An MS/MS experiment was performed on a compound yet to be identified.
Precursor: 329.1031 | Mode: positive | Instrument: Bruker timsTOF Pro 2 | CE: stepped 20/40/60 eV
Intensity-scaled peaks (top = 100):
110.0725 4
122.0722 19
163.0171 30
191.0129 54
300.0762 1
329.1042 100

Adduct [M+H]+ -> M = 329.1031 - 1.0073 = 328.0958 Da
Accurate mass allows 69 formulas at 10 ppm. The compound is C14H12F4N4O (+3.4 ppm, 9 rings plus double bonds).
Breaking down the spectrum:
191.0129 C8H3F4O+, loss of C6H10N4
163.0171 C7H3F4+, loss of C7H10N4O
The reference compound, O=C(NCc1nnc2n1CCC2)c1ccc(F)c(C(F)(F)F)c1, has the formula C14H12F4N4O.
